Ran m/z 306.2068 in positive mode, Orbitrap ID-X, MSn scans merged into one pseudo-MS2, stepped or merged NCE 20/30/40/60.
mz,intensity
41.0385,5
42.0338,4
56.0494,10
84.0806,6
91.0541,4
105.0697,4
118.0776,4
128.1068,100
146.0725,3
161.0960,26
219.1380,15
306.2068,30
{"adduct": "[M+H]+", "formula": "C18H27NO3", "smiles": "CC(CN1CCOCC1)OC(=O)c1ccc(C(C)(C)C)cc1", "name": "1-(morpholin-4-yl)propan-2-yl 4-tert-butylbenzoate"}
